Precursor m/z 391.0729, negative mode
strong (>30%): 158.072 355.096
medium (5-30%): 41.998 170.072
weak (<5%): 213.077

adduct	[M+Cl]-
neutral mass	356.1040
formula	C18H17ClN4O2
fragments	355.096 C18H16ClN4O2-, 213.077 C11H9N4O-, 170.072 C10H8N3-, 158.072 C9H8N3-, 41.998 CNO-
neutral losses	ClH (hydrogen chloride) to 355.096
diagnostic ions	41.998 = cyanate
smiles	COc1cc(Cl)cc(C(=O)NCCc2nc(-c3ccccc3)n[nH]2)c1
instrument	Orbitrap ID-X
collision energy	NCE 15/20/60 merged
